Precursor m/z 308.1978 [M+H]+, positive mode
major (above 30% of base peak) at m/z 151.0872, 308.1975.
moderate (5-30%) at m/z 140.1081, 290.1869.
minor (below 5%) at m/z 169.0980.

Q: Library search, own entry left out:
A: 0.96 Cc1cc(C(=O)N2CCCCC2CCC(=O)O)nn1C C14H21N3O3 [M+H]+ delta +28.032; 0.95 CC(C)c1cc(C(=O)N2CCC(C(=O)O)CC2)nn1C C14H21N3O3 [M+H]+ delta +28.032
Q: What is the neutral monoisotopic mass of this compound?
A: 307.1896
Q: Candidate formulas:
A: C13H26FN3O4 (-0.7 ppm), C9H25N9OS (+0.8 ppm), C16H25N3O3 (+3.0 ppm), C14H22FN7 (-5.0 ppm), C10H26N7O2P (+6.4 ppm); 14 CHNOPSFCl formulas within 10 ppm
Q: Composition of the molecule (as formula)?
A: C16H25N3O3
Q: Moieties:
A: carboxylic acid; amide; piperidine; pyrazole
Q: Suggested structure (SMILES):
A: CC(C)c1cc(C(=O)N2CCCCC2CCC(=O)O)nn1C
Q: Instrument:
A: Bruker timsTOF Pro 2
Q: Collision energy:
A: 20 eV
Q: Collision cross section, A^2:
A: 174.6
